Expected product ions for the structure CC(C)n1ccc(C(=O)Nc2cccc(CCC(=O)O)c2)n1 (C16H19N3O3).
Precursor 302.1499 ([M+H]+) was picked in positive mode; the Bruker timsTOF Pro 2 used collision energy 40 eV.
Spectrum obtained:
95.024; 1000 [C4H3N2O+] | 137.071; 355 [C7H9N2O+]
CCS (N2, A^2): 172.6
